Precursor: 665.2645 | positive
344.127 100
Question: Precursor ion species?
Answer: [2M+Na]+
Question: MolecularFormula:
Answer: C17H20FNO4
Question: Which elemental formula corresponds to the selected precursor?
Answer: C34H40F2N2NaO8+
Question: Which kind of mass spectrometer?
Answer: Bruker timsTOF Pro 2
Question: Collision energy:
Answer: 20 eV
Question: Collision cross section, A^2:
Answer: 240.9
